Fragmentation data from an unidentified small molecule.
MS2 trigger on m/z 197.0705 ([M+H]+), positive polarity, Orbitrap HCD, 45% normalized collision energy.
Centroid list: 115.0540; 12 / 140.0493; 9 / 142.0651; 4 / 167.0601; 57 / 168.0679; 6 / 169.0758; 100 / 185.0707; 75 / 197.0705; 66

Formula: C12H8N2O
Np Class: Alkaloids > Tryptophan alkaloids
Smiles: O=Cc1nccc2c1[nH]c1ccccc12
Name: 9H-pyrido[3,4-b]indole-1-carbaldehyde
Main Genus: Picrasma
